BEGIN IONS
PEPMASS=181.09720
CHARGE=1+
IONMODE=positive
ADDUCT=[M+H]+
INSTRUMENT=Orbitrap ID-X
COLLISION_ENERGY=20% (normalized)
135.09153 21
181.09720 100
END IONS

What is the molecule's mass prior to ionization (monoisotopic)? 180.0899. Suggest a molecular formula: C9H12N2O2. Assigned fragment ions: 135.09153 C8H11N2+. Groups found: carboxylic acid, pyrazole. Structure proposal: Cn1ncc2c1CC(C(=O)O)CC2.
